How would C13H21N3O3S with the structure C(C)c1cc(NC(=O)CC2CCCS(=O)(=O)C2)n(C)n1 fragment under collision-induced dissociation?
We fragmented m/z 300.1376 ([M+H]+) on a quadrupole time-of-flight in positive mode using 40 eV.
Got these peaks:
126.1031 100 C6H12N3+
147.0478 15 C6H11O2S+
98.0718 8 C4H8N3+
81.0704 6 C6H9+
192.1137 5 C10H14N3O+
111.0796 3 C7H11O+
175.0426 3 C7H11O3S+
300.1382 2 C13H22N3O3S+
